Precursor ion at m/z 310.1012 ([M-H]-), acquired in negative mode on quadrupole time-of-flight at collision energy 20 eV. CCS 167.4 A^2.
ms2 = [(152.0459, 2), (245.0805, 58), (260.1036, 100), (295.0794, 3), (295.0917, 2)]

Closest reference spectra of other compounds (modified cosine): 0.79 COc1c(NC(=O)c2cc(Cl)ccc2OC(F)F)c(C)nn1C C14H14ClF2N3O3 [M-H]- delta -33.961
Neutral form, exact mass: 311.1081
Anyone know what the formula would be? C14H15F2N3O3
Suggested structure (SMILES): COc1c(NC(=O)c2ccccc2OC(F)F)c(C)nn1C
